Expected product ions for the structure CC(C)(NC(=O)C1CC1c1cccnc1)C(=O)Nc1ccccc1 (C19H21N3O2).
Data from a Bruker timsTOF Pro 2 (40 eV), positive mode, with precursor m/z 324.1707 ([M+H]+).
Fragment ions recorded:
small (≤ 5 %) | 128.049, 94.065, 163.087, 120.079
medium (5–30 %) | 203.119, 91.054, 117.057, 134.097
large (> 30 %) | 118.065, 146.060
Collision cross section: 176.2
